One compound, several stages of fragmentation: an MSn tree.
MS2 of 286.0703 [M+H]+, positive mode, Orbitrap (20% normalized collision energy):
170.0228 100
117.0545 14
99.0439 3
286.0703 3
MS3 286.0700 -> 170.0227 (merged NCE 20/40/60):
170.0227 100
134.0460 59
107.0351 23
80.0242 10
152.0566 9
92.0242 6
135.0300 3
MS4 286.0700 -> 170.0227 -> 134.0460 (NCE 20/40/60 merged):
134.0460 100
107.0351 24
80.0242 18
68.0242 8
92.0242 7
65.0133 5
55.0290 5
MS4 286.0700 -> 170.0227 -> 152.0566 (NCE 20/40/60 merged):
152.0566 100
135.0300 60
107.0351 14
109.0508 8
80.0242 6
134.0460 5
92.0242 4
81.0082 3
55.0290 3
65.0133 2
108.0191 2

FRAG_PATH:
C10H13ClN5O3+ -(C5H8O3)-> C5H5ClN5+ -(ClH)-> C5H4N5+
{"formula": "C10H12ClN5O3", "smiles": "Nc1nc(Cl)nc2c1ncn2C1CC(O)C(CO)O1", "name": "Cladribine"}
